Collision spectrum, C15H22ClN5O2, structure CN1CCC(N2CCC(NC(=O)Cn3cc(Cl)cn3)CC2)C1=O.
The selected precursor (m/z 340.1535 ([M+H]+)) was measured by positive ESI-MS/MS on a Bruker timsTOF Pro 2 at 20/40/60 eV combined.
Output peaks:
#peak_mz, height
340.154, 100
269.117, 35
127.087, 31
181.134, 20
110.097, 15
99.092, 10
212.059, 7
115.006, 5
98.060, 4
179.118, 3
82.066, 2
99.068, 2
142.017, 2
CCS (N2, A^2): 183.1
